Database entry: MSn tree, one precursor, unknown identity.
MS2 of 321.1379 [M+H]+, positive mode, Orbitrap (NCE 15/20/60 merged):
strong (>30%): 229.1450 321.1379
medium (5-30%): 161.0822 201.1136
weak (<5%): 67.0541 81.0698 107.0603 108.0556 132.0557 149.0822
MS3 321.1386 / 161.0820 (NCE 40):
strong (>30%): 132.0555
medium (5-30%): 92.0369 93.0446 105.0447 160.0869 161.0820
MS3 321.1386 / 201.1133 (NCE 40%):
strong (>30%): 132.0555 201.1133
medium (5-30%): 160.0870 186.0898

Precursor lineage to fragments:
C15H21N4O2S+, minus C7H12O2S gives C8H9N4+
C15H21N4O2S+, minus C4H8O2S gives C11H13N4+
- MolecularFormula: C15H20N4O2S
- Write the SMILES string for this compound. Cc1nc(N2CCCC3(CCS(=O)(=O)C3)C2)c2cc[nH]c2n1
